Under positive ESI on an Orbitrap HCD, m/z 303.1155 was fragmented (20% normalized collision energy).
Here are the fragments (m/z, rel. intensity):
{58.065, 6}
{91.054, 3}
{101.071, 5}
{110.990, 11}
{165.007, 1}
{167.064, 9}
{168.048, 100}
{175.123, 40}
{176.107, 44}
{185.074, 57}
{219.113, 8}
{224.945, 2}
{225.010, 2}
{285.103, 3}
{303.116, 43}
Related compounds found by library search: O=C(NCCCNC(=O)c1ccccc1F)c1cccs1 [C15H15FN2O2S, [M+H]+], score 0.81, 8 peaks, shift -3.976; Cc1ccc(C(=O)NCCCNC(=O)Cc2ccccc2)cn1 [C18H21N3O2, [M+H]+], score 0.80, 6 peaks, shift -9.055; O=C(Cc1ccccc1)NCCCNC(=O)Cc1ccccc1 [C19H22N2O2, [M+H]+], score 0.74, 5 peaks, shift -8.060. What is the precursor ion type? [M+H]+. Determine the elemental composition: C16H18N2O2S. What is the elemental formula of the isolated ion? C16H19N2O2S+. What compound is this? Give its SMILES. s1cccc1C(=O)NCCCNC(=O)Cc1ccccc1.
